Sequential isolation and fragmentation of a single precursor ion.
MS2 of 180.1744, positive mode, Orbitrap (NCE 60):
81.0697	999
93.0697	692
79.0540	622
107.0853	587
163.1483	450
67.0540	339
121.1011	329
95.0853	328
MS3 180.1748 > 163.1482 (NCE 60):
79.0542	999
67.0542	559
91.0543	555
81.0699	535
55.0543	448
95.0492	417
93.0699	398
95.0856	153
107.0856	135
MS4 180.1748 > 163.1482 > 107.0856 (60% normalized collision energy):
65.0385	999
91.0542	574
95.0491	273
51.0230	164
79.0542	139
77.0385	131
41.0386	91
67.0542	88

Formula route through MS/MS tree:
C12H22N+ -(H3N)-> C12H19+ -(C4H8)-> C8H11+
{"adduct": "[M+H]+", "formula": "C12H21N", "smiles": "CC(N)C12CC3CC(CC(C3)C1)C2", "name": "rimantadine"}
